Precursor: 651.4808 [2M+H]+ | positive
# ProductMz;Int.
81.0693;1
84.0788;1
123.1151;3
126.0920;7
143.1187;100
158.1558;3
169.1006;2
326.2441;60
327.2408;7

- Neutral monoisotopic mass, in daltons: 325.2365
- What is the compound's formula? C17H31N3O3
- Major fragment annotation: 326.2441 C17H32N3O3+, 143.1187 C7H15N2O+, 126.0920 C7H12NO+
- Deduced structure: C1CN(C(C)=O)CCC1NC(=O)NCC1(C(C)CCO)CCC1
- Instrument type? Bruker timsTOF Pro 2
- Collision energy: 40 eV
- CCS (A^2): 245.3
